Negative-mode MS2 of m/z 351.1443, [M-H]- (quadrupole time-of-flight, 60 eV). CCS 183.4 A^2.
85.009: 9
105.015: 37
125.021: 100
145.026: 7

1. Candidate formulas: C13H25ClN4O5 (+0.6 ppm), C17H19F3N4O (+1.4 ppm), C17H22F2N4S (-5.0 ppm); 61 CHNOPSFCl formulas within 10 ppm
2. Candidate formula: C17H19F3N4O
3. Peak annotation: 145.026 C7H4F3-, 125.021 C7H3F2-, 105.015 C7H2F-
4. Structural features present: amide, benzene ring, piperidine, pyrazole, aryl fluoride
5. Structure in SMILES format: Cn1nccc1N1CCCC(NC(=O)c2cccc(C(F)F)c2F)C1
